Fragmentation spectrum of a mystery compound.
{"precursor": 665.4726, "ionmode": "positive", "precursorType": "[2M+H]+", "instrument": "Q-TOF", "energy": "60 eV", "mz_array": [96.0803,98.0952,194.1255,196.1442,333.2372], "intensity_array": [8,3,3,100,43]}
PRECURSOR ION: C34H57N12O2+
FRAGMENTS: 333.2372 C17H29N6O+; 196.1442 C10H18N3O+; 96.0803 C6H10N+
FORMULA: C17H28N6O
SMILES: N1CCN(C2CCCN(Cc3nnc4n3CCCCC4)C2)C(=O)C1
